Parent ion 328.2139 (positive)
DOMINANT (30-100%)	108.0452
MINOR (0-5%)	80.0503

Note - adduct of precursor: [M+H]+
Formula: C18H25N5O
Main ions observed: 108.0452 C6H6NO+
SMILES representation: CC(C)c1n[nH]c(C2CN(C(=O)c3ccn(C)c3)CC2C2CC2)n1
Instrument: Bruker timsTOF Pro 2
Collision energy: 40 eV
CCS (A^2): 180.9
